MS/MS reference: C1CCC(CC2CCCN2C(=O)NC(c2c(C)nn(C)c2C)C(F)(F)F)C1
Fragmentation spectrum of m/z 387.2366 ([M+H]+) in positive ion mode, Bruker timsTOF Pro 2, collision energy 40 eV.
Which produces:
81.070/34 [C6H9+] 95.086/30 [C7H11+] 98.061/53 [C5H8NO+] 100.076/26 [C5H10NO+] 111.093/205 [C6H11N2+] 154.160/49 [C10H20N+] 180.139/63 [C11H18NO+] 191.080/719 [C8H10F3N2+] 197.165/22 [C11H21N2O+] 214.079/30 [C9H10F2N3O+] 234.086/999 [C9H11F3N3O+]
CCS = 192.9
